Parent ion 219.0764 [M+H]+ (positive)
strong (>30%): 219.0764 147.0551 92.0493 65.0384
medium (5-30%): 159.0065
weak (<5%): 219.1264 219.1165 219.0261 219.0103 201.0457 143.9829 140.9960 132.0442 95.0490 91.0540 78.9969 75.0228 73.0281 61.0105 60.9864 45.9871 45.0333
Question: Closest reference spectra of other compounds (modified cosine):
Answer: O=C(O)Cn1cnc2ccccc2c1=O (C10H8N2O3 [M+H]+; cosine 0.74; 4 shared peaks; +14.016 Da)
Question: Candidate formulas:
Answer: C11H10N2O3 (-0.1 ppm), C9H12F2N2S (+0.9 ppm), C8H14ClF3O (+2.7 ppm); 6 CHNOPSFCl formulas within 5 ppm
Question: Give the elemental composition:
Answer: C11H10N2O3
Question: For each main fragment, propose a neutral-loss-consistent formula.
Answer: 147.0551 C8H7N2O+
Question: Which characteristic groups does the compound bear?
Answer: carboxylic acid; benzene ring
Question: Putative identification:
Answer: 3-(4-oxocinnolin-1(4H)-yl)propanoic acid
Question: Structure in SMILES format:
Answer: O=C(O)CCn1ncc(=O)c2ccccc21
Question: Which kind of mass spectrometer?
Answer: Orbitrap ID-X, MSn scans merged into one pseudo-MS2
Question: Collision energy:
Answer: merged NCE 15/20/30/40/60
